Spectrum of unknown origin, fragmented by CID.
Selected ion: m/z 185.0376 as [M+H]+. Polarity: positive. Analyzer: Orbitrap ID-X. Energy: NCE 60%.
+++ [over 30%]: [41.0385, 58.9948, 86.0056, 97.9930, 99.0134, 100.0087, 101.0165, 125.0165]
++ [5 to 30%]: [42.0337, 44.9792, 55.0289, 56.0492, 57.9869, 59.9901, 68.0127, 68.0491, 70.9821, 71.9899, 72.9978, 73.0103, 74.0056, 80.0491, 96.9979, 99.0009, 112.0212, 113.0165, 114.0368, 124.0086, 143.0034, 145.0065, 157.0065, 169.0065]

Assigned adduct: [M+H]+. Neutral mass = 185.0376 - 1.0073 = 184.0303 Da.
Got 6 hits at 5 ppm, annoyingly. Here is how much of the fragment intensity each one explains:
C6H10ClFO3 +0.4 ppm, 30%
C5H10FO4P +1.4 ppm, 36%
C7H8N2O2S -1.8 ppm, 100%
C4H6F2N2O4 +4.1 ppm, 11%
C7H5F5 -4.4 ppm, 10%
Flag: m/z 86.0056 has no C5H10FO4P-derived formula; C7H8N2O2S gives C3H4NS+.
Highest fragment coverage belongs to C7H8N2O2S, which deviates by -1.8 ppm and has RDBE 5.
Annotated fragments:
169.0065 C6H5N2O2S+, loss of CH4
125.0165 C5H5N2S+, loss of C2H4O2
113.0165 C4H5N2S+, loss of C3H4O2
101.0165 C3H5N2S+, loss of C4H4O2
100.0087 C3H4N2S+, loss of C4H5O2
97.9930 C3H2N2S+, loss of C4H7O2
86.0056 C3H4NS+, loss of C4H5NO2
56.0492 C3H6N+, loss of C4H3NO2S
41.0385 C3H5+, loss of C4H4N2O2S
What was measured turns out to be O=C(O)c1cnc(NC2CC2)s1, i.e. C7H8N2O2S.
